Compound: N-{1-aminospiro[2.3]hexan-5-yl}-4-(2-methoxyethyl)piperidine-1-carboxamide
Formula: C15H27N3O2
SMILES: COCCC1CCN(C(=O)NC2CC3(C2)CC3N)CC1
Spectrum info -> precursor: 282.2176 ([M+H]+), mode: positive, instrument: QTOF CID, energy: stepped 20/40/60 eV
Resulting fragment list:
(81.071 3.4)
(93.070 3.9)
(95.086 17.4)
(96.082 11.0)
(109.066 4.4)
(110.097 4.3)
(112.077 2.4)
(112.113 11.3)
(138.092 18.1)
(139.088 53.8)
(144.139 100.0)
(170.119 31.0)
(282.218 22.6)
Ion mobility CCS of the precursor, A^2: 175.6
